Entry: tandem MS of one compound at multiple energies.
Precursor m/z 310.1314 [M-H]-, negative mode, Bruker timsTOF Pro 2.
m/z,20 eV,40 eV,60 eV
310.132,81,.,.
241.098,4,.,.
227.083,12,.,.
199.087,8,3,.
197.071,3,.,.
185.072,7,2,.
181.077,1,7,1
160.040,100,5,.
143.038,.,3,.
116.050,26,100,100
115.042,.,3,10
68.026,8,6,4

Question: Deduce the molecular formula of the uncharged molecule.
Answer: C16H17N5O2
Question: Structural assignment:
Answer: O=C(c1cc2ccccc2[nH]1)N1CCOC(Cn2ccnn2)C1
